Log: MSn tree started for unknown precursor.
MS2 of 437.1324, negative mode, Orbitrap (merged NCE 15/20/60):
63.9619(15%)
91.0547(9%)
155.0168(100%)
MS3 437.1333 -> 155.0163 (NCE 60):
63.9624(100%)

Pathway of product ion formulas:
C24H22FN2O3S- -(C17H15FN2O)-> C7H7O2S-
- Ion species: [M-H]-
- Assigned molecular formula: C24H23FN2O3S
- Annotated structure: Cc1ccc(S(=O)(=O)N2CCCc3cc(NC(=O)Cc4ccc(F)cc4)ccc32)cc1
